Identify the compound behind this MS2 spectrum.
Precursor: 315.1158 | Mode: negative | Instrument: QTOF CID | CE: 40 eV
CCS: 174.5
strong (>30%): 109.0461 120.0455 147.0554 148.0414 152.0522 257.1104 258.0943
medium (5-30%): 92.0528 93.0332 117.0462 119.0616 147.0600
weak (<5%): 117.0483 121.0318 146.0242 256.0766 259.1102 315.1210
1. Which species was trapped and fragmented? [M-H]-
2. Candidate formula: C17H17FN2O3
3. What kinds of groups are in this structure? amide; benzene ring; aryl fluoride
4. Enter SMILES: C(Oc1cccc(CNC(=O)c2ccc(F)c(C)c2)c1)C(N)=O
